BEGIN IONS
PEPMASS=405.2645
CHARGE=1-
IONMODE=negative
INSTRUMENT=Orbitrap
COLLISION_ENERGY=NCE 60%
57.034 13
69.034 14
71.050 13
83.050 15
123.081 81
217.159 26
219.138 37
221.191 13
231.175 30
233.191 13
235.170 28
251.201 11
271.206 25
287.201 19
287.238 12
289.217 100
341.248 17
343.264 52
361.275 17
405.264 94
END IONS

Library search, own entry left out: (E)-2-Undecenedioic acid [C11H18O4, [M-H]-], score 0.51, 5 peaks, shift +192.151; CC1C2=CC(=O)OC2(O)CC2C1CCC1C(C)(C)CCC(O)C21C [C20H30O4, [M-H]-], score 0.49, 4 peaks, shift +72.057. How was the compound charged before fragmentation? [M-H]-. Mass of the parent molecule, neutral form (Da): 406.2719. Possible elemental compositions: C24H38O5 (-0.4 ppm), C19H39ClN4O3 (+1.7 ppm), C21H39FO6 (-3.2 ppm); 15 CHNOPSFCl formulas within 5 ppm. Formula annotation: C24H38O5. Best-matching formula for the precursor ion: C24H37O5-. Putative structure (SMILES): CC(CCC(=O)O)C1CCC2C3C(=O)CC4CC(O)CCC4(C)C3CC(O)C12C. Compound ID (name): 3alpha,12alpha-Dihydroxy-7-ketocholanic acid.
